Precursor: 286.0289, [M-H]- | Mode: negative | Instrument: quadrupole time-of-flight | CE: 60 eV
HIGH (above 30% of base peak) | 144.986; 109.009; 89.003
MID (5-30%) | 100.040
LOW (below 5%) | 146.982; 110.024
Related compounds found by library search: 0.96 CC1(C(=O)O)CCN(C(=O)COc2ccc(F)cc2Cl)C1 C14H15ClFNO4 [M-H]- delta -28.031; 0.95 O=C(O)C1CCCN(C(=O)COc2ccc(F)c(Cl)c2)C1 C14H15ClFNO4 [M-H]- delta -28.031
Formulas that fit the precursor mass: C12H11ClFNO4 (+0.4 ppm), C6H15ClN5O2PS (-3.8 ppm), C14H10NO4P (+5.0 ppm), C9H8F2N5O2P (-7.6 ppm); 47 CHNOPSFCl formulas within 10 ppm
Provide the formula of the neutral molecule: C12H11ClFNO4
Annotate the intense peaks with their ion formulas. 109.009 C6H2FO-; 100.040 C4H6NO2-; 89.003 C6HO-
Predicted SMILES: O=C(O)C1(NC(=O)COc2ccc(F)cc2Cl)CC1
